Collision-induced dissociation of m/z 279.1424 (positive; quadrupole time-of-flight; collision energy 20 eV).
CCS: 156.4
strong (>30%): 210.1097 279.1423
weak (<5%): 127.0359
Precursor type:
[M+H]+
Calculate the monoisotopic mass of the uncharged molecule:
278.1343
Formula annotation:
C14H16F2N4
Can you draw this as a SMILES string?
Fc1cccc(F)c1CN1CCCCC1c1nc[nH]n1
